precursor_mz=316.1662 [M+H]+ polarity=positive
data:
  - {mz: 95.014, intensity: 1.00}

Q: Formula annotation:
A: C17H21N3O3
Q: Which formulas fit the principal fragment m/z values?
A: 95.014 C5H3O2+
Q: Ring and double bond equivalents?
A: 9
Q: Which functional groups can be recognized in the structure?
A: amide, piperidine, furan
Q: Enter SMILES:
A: CC(c1noc(C2CCN(C(=O)c3ccoc3)CC2)n1)C1CC1
Q: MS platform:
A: Bruker timsTOF Pro 2
Q: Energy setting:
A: 40 eV
Q: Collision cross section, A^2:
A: 177.1
